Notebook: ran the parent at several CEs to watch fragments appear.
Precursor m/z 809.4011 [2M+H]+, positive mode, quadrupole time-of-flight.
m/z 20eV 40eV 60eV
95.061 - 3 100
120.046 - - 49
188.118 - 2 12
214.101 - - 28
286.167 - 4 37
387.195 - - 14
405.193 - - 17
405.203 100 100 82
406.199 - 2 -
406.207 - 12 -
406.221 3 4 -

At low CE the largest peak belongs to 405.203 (C22H25N6O2+); by high CE, 95.061 (C5H7N2+) is largest.
formula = C22H24N6O2
smiles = Cc1ccc(NC(=O)c2ccc(NCc3nccn3C)cc2)cc1N1CCNC1=O
